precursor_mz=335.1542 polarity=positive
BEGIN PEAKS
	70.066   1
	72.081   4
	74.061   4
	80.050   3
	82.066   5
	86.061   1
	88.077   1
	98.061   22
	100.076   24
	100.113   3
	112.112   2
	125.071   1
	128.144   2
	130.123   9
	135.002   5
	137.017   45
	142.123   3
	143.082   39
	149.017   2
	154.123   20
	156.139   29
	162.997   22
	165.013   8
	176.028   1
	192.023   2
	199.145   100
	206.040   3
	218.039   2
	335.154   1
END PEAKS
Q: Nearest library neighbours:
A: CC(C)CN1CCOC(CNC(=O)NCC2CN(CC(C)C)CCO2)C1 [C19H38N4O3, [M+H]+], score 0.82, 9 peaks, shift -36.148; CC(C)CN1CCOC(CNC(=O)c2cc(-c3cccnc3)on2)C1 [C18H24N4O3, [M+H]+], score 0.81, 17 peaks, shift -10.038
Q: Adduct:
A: [M+H]+
Q: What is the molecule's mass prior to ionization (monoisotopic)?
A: 334.1463
Q: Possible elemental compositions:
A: C17H28Cl2O2 (+0.9 ppm), C16H22N4O2S (+1.7 ppm), C10H22ClF3N6O (-7.9 ppm), C12H26Cl2F2N4 (-10.0 ppm); 55 CHNOPSFCl formulas within 10 ppm
Q: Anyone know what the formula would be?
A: C16H22N4O2S
Q: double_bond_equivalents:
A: 8
Q: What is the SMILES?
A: CC(C)CN1CCOC(CNC(=O)c2nc3cccnc3s2)C1
Q: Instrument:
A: Bruker timsTOF Pro 2
Q: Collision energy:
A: 40 eV
Q: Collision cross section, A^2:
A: 185.9
